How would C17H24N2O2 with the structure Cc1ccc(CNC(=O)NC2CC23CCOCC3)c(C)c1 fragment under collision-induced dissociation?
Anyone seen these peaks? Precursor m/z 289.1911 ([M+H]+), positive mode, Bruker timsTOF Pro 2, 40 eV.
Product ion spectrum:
81.070 17.4
82.066 9.6
91.054 17.2
93.070 10.1
110.097 9.7
111.081 45.2
119.086 100.0
128.107 18.7
Collision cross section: 168.3
